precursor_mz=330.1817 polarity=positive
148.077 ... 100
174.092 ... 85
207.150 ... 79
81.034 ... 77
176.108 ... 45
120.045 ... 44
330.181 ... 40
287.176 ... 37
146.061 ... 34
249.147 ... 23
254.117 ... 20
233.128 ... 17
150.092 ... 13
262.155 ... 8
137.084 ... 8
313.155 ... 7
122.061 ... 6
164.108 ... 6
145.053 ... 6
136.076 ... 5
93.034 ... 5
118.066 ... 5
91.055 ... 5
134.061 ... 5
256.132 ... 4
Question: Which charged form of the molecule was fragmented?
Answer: [M+H]+
Question: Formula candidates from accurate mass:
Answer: C18H23N3O3 (+1.5 ppm), C14H27F3NO2P (+3.9 ppm), C9H28N7O2PS (-5.6 ppm); 35 CHNOPSFCl formulas within 10 ppm
Question: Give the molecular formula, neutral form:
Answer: C18H23N3O3
Question: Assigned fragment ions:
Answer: 207.150 C12H19N2O+, 176.108 C11H14NO+, 174.092 C11H12NO+, 148.077 C9H10NO+, 81.034 C5H5O+
Question: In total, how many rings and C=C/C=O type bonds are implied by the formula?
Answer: 9
Question: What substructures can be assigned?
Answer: aniline nitrogen, urea, benzene ring, furan
Question: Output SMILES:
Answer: CCN1CC(CN(C)C(=O)NCc2ccco2)Oc2ccccc21
Question: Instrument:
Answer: Bruker timsTOF Pro 2
Question: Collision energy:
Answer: 20/40/60 eV combined
Question: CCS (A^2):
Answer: 173.7
